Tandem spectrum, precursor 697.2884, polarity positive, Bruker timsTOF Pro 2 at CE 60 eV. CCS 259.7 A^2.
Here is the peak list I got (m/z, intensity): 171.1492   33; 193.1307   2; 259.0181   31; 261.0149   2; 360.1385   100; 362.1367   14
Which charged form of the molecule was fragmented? [2M+Na]+. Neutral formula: C13H27N3O3S2. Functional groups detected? sulfonamide; urea; thioether. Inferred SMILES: CCCN(CCC)C(=O)NCCS(=O)(=O)N1CCSCC1.
